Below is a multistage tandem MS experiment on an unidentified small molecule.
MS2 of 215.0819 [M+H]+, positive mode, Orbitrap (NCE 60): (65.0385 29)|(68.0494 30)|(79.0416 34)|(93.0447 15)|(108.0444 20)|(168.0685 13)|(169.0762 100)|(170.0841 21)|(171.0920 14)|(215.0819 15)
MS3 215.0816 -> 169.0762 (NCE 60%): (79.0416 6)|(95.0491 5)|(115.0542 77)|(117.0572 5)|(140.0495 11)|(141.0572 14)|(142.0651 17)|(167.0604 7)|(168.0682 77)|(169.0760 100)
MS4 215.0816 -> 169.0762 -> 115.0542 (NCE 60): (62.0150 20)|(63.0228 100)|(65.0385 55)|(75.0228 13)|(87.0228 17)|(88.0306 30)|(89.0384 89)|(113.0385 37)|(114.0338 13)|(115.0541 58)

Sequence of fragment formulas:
C12H11N2O2+ -(CH2O2)-> C11H9N2+ -(C2H2N2)-> C9H7+
Deduce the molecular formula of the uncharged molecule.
C12H10N2O2
Structure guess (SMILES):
O=C(O)c1ccc(Nc2cccnc2)cc1
